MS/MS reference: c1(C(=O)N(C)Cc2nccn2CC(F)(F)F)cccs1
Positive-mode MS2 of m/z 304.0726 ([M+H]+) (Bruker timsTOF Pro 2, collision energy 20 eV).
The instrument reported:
110.9903	23	C5H3OS+
163.0486	100	C6H6F3N2+
261.0310	3
304.0731	37	C12H13F3N3OS+
Collision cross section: 160.4
